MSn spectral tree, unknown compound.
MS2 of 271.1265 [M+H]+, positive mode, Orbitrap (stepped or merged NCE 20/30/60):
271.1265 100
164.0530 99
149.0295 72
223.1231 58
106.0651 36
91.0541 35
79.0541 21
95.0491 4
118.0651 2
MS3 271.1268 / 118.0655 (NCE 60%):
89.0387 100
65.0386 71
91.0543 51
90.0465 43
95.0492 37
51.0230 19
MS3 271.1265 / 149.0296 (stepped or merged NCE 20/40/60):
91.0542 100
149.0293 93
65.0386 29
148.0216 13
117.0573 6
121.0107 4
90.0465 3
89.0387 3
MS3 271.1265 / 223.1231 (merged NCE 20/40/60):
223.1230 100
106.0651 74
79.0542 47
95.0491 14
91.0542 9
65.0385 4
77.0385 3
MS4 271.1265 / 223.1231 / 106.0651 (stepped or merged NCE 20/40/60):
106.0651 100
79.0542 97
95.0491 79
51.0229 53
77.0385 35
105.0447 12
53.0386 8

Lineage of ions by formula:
C16H19N2S+, minus C8H11NS gives C8H8N+
C16H19N2S+, minus C8H12N gives C8H7NS+
C16H19N2S+, minus CH4S gives C15H15N2+, minus C8H7N gives C7H8N+
Formula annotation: C16H18N2S
Deduced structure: CSC(=Nc1ccc(C)cc1)Nc1ccc(C)cc1
